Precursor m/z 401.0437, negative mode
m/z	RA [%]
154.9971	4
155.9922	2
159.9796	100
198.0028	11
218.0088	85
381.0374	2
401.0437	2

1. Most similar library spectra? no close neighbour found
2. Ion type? [M-H]-
3. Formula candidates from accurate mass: C13H21Cl2N2O6P (-1.1 ppm), C10H13ClF2N6O7 (+1.9 ppm), C16H16F2N2O4S2 (-2.4 ppm), C8H18ClF3N6O3S2 (-3.1 ppm), C12H12F2N8O2S2 (+4.2 ppm); 137 CHNOPSFCl formulas within 5 ppm
4. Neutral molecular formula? C16H16F2N2O4S2
5. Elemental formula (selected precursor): C16H15F2N2O4S2-
6. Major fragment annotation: 218.0088 C8H6F2NO2S-; 198.0028 C8H5FNO2S-; 159.9796 C6H2F2OS-
7. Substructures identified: amide; sulfonamide; thioether; benzene ring; aryl fluoride
8. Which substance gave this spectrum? PEPA
9. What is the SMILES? NC(=O)COc1c(F)cc(SCCNS(=O)(=O)c2ccccc2)cc1F
10. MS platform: Orbitrap ID-X
11. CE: NCE 15/20/60 merged
